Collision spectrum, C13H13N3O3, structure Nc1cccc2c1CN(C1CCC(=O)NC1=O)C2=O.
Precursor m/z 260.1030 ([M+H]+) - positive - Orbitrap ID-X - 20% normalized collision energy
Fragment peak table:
149.071	100	C8H9N2O+
187.087	8	C11H11N2O+
215.082	4	C12H11N2O2+
260.103	5	C13H14N3O3+
